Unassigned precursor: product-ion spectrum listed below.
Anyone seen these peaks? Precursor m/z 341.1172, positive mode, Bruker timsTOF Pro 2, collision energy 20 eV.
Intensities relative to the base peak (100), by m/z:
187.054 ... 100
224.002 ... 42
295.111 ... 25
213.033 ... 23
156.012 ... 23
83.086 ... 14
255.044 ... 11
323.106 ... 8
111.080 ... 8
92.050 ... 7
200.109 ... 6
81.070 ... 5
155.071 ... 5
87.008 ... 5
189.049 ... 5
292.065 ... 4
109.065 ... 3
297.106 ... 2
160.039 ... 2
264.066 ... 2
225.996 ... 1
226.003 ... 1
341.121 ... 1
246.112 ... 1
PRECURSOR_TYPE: [M+H]+
Monoisotopic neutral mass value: 340.1093
Q: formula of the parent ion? C15H21N2O5S+
Top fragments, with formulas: 295.111 C14H19N2O3S+; 224.002 C9H6NO4S+; 213.033 C8H9N2O3S+
Deduce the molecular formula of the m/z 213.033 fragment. C8H9N2O3S+
Neutral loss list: CH2O2 (formic acid (or H2O + CO)) to 295.111
So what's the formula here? C15H20N2O5S
How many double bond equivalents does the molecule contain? 7
Structural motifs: carboxylic acid; amide; sulfonamide; benzene ring
Q: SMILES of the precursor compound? CNS(=O)(=O)c1cccc(NC(=O)C(C(=O)O)C2CCCC2)c1
